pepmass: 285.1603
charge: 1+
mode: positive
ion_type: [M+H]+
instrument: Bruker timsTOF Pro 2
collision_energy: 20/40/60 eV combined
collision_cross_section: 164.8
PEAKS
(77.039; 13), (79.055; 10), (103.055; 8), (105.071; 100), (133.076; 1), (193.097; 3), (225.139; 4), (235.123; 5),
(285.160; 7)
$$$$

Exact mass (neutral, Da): 284.1525
The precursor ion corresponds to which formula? C17H21N2O2+
What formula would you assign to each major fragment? 235.123 C16H15N2+; 225.139 C15H17N2+; 105.071 C8H9+; 103.055 C8H7+; 79.055 C6H7+; 77.039 C6H5+
Fragment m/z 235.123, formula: C16H15N2+
Going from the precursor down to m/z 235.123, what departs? CH6O2
Which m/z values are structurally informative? 77.039 = phenyl
Elemental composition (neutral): C17H20N2O2
Equivalents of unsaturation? 9
Structural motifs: amide; methoxy; aniline nitrogen; benzene ring
Write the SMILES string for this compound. c1(C)ccccc1CNc1ccccc1NC(=O)COC
What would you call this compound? 2-methoxy-N-(2-{[(2-methylphenyl)methyl]amino}phenyl)acetamide
